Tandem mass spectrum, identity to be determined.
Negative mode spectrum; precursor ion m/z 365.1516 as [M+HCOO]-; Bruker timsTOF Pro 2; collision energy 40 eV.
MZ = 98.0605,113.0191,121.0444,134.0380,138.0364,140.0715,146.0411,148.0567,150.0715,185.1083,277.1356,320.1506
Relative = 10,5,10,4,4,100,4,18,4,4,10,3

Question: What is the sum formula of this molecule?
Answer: C17H21FN2O3
Question: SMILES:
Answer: CC(=O)N1CCCC(O)(C(=O)N2CCc3cc(F)ccc3C2)C1
